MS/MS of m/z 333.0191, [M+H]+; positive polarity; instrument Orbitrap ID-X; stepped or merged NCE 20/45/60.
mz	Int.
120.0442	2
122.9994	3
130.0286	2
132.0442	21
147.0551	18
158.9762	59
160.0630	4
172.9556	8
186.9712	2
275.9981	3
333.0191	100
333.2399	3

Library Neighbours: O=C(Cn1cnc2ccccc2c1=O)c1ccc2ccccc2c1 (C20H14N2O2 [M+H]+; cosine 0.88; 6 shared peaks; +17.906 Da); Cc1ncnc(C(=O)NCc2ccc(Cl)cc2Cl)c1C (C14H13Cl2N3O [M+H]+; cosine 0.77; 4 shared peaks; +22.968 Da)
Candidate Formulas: C16H10Cl2N2O2 (-0.3 ppm), C9H9ClF4N4OS (-1.1 ppm), C11H9FN2O7S (+1.1 ppm); 60 CHNOPSFCl formulas within 5 ppm
Formula: C16H10Cl2N2O2
Fragments: 172.9556 C7H3Cl2O+; 158.9762 C7H5Cl2+; 147.0551 C8H7N2O+
Groups: ketone; benzene ring; pyrimidine; aryl chloride
Smiles: c1c(C(=O)Cn2cnc3ccccc3c2=O)ccc(Cl)c1Cl
